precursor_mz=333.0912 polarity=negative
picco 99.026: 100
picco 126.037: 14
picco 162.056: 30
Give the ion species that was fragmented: [M-H]-. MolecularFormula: C16H18N2O4S. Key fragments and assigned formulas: 162.056 C9H8NO2-; 126.037 C6H8NS-; 99.026 C8H3-. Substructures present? carboxylic acid, amide, methoxy, benzene ring, thiazole. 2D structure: c1c(NC(=O)c2scnc2C(C)C)cc(COC)cc1C(=O)O. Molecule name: 3-(methoxymethyl)-5-[4-(propan-2-yl)-1,3-thiazole-5-amido]benzoic acid. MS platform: Bruker timsTOF Pro 2. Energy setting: 40 eV. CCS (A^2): 205.3.
